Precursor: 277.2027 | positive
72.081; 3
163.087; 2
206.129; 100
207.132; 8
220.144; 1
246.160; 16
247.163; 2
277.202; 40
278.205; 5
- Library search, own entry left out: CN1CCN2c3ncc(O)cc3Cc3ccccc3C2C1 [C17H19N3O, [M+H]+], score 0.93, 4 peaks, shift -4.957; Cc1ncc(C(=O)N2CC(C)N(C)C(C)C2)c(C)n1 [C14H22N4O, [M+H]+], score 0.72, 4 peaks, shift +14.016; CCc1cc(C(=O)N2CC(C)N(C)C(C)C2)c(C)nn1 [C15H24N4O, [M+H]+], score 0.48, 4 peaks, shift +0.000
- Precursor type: [M+H]+
- Formulas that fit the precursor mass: C15H24N4O (+1.5 ppm), C14H29ClN2O (-5.1 ppm), C14H28O5 (+6.3 ppm); 7 CHNOPSFCl formulas within 10 ppm
- Molecular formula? C15H24N4O
- Major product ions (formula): 246.160 C14H20N3O+, 206.129 C11H16N3O+
- Anyone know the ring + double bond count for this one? 6
- Any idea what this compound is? N,N-dimethyl-6-[(3R,5S)-3,4,5-trimethylpiperazin-1-yl]pyridine-3-carboxamide
- Report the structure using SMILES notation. CC1CN(c2ccc(C(=O)N(C)C)cn2)CC(C)N1C
- Instrument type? Bruker timsTOF Pro 2
- Which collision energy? 20 eV
- Collision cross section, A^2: 171.8
